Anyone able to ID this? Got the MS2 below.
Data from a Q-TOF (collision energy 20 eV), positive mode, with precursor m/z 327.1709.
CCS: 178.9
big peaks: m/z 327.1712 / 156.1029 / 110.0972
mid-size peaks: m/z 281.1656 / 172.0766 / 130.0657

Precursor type [M+H]+; M(neutral) = 327.1709 - 1.0073 = 326.1636 Da.
38 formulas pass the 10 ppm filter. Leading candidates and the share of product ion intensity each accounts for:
C12H22N8OS -0.3 ppm, 93%
C19H22N2O3 +1.8 ppm, 100%
C9H20F2N8O3 +3.0 ppm, 87%
C13H23N6O2P +4.9 ppm, 100%
C12H19FN8O2 +6.5 ppm, 100%
Tie-break: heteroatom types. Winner C19H22N2O3 (+1.8 ppm, RDBE 10); runner-up C13H23N6O2P needs more element kinds.
Explained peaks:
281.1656 C18H21N2O+, loss of formic acid (or H2O + CO) (CH2O2)
172.0766 C11H10NO+, loss of C8H13NO2
156.1029 C8H14NO2+, loss of C11H9NO
130.0657 C9H8N+, loss of C10H15NO3
110.0972 C7H12N+, loss of C12H11NO3
Candidate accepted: O=C(O)C1C2CCCC2CN1C(=O)CCc1ccc2[nH]ccc2c1, C19H22N2O3.
